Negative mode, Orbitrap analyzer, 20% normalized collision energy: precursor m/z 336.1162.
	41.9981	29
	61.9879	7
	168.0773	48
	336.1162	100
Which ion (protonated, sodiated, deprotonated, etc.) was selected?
[M-H]-
Give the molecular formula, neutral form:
C16H17F2N3O3
In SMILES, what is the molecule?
O=C(CCc1cccc(F)c1F)N1CCCC(c2n[nH]c(=O)o2)C1
